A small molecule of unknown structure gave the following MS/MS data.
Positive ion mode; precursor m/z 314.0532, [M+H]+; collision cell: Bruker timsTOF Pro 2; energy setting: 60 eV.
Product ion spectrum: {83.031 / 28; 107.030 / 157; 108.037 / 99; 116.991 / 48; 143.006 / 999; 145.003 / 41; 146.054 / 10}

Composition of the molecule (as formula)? C13H13ClFN3OS. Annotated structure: CCc1nnsc1C(=O)N(C)Cc1c(F)cccc1Cl. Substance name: N-[(2-chloro-6-fluorophenyl)methyl]-4-ethyl-N-methyl-1,2,3-thiadiazole-5-carboxamide.
